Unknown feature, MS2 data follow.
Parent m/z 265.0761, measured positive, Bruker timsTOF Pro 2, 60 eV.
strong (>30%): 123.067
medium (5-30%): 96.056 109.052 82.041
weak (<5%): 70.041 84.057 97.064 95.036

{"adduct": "[M+H]+", "formula": "C11H12N4O2S", "smiles": "O=S(=O)(c1ccccc1)N1CCCn2ncnc21"}
